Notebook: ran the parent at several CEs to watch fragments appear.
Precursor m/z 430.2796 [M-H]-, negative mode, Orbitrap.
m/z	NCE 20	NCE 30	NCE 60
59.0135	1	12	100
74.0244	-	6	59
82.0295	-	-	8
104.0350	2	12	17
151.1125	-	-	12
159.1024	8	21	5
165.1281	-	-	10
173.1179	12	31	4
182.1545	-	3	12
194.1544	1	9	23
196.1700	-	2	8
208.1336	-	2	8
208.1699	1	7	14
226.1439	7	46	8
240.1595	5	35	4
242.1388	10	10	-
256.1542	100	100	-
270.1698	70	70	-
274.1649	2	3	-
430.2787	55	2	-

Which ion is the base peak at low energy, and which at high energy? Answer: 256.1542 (C13H22NO4-) and 59.0135 (C2H3O2-), respectively.
Formula	C22H41NO7
Class	Carboxylic acids and derivatives / Amino acids, peptides, and analogues
Smiles	CCC(C)CCC(O)CC(=O)OC(CCCCC(C)C)CC(=O)NC(CO)C(=O)O
